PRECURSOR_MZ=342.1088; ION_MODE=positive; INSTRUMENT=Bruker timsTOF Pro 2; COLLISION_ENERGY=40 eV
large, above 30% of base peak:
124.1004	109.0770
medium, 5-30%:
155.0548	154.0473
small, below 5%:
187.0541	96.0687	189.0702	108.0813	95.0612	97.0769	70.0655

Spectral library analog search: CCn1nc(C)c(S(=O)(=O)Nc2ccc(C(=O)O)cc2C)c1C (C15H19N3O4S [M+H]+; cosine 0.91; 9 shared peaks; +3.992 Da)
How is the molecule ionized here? [M+H]+
Possible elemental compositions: C9H17ClFN7O4 (+0.2 ppm), C15H17F2N3O2S (+1.7 ppm), C13H21ClFNO6 (-7.7 ppm), C14H25Cl2NO2S (+9.4 ppm), C12H13F2N7O3 (-9.6 ppm); 79 CHNOPSFCl formulas within 10 ppm
What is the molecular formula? C15H17F2N3O2S
Proper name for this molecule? 1-[(1-ethyl-3,5-dimethyl-1H-pyrazol-4-yl)sulfonyl]-4,6-difluoro-2,3-dihydro-1H-indole
Please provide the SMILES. CCn1nc(C)c(S(=O)(=O)N2CCc3c(F)cc(F)cc32)c1C
